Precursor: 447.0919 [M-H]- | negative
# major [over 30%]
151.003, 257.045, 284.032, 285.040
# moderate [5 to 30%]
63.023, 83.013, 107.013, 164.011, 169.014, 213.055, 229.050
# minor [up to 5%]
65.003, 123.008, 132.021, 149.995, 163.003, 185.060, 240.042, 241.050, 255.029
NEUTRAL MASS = 448.1006
FORMULA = C21H20O11
PRECURSOR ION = C21H19O11-
FRAGMENTS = 285.040 C15H9O6-; 284.032 C15H8O6-; 257.045 C14H9O5-; 164.011 C8H4O4-; 151.003 C7H3O4-; 107.013 C6H3O2-; 83.013 C4H3O2-; 63.023 C5H3-
NEUTRAL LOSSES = C6H10O5 (an anhydrohexose) to 285.040
NP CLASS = Shikimates and Phenylpropanoids / Flavonoids / Flavonols
SMILES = O=c1c(O)c(-c2ccc(O)cc2)oc2cc(OC3OC(CO)C(O)C(O)C3O)cc(O)c12
INSTRUMENT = Orbitrap ID-X
COLLISION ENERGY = 60% (normalized)
